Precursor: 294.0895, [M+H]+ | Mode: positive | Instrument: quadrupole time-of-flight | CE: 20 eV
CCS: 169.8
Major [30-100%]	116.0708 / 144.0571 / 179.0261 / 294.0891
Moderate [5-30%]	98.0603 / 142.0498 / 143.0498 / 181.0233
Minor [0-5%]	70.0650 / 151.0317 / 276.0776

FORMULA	C15H16ClNO3
SMILES	C1(C(=O)O)CCN(C(=O)C2CC2c2cccc(Cl)c2)C1
